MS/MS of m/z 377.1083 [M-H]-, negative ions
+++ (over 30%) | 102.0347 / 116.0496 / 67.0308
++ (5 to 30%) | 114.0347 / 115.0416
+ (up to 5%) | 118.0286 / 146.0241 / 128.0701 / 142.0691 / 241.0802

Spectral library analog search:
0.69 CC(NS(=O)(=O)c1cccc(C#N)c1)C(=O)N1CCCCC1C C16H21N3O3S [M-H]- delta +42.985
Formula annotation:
C20H18N4O2S
What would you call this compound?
3-({[3-(1H-imidazol-1-yl)-1,2,3,4-tetrahydroquinolin-1-yl]sulfonyl}methyl)benzonitrile
Which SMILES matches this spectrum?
N#Cc1cccc(CS(=O)(=O)N2CC(n3ccnc3)Cc3ccccc32)c1
Instrument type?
Bruker timsTOF Pro 2
Which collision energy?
60 eV
CCS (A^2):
183.5
